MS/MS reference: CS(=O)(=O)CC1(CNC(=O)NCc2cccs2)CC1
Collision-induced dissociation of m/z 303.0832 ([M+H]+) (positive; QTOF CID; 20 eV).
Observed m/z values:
strong (>30%): 97.011 [C5H5S+] 164.074 [C6H14NO2S+]
medium (5-30%): 99.006 147.048 [C6H11O2S+] 166.070 219.080 [C8H15N2O3S+] 303.085 [C12H19N2O3S2+]
weak (<5%): 67.055 [C5H7+] 83.049 [C5H7O+] 84.081 [C5H10N+] 114.037 [C5H8NS+] 190.053 [C7H12NO3S+]
CCS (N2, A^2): 162.7
